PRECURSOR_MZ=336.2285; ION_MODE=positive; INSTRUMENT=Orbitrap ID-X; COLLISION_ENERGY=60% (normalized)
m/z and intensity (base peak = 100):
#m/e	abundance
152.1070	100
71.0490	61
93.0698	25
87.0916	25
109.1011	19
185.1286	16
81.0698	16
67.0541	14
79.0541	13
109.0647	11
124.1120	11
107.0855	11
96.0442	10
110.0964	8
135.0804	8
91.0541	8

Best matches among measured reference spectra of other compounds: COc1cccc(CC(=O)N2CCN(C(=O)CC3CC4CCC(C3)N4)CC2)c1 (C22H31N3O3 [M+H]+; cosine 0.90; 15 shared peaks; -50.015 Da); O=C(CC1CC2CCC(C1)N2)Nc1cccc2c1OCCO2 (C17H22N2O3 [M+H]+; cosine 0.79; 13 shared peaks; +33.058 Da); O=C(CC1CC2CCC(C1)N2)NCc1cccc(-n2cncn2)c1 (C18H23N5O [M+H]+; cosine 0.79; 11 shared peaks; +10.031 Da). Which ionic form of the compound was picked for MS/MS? [M+H]+. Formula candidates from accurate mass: C18H29N3O3 (+1.0 ppm), C13H30ClN7O (+3.5 ppm), C17H34ClNO3 (-4.5 ppm); 8 CHNOPSFCl formulas within 5 ppm. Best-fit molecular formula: C18H29N3O3. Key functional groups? amide, secondary amine, piperidine, piperazine, pyrrolidine. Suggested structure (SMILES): C(C(=O)N1CCN(C(=O)C2CCCO2)CC1)C1CC2CCC(C1)N2.
